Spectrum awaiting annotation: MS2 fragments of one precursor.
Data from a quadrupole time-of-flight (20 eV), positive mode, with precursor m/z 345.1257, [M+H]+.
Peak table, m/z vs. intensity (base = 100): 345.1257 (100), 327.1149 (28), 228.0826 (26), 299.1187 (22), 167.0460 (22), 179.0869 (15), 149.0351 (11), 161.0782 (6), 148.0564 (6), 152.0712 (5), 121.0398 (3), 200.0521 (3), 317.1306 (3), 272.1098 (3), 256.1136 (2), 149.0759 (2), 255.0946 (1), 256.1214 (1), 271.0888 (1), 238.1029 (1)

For [M+H]+ the neutral molecule weighs 345.1257 - 1.0073 = 344.1184.
Candidate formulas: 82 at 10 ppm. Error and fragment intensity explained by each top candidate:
C11H17FN8O2S +1.5 ppm, 65%
C9H19F2N6O4P +3.1 ppm, 61%
C18H17FN2O4 +3.5 ppm, 80%
C14H22ClN4O2P +4.5 ppm, 73%
Only C18H17FN2O4 explains m/z 148.0564, assigning it to C9H7FN+; C14H22ClN4O2P does not.
Top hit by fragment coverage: C18H17FN2O4 [+3.5 ppm, RDBE 11]
Top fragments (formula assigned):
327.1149 C18H16FN2O3+, loss of water (H2O)
317.1306 C17H18FN2O3+, loss of carbon monoxide (CO)
299.1187 C17H16FN2O2+, loss of formic acid (or H2O + CO) (CH2O2)
179.0869 C11H12FO+, loss of C7H6N2O3
161.0782 C11H10F+, loss of C7H8N2O4
149.0351 C7H5N2O2+, loss of C11H13FO2
148.0564 C9H7FN+, loss of C9H11NO4
121.0398 C6H5N2O+, loss of C12H13FO3
Pretty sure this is O=C(NC1(c2cccc(F)c2)CCOCC1)c1ccnc(C(=O)O)c1 - formula checks out as C18H17FN2O4.
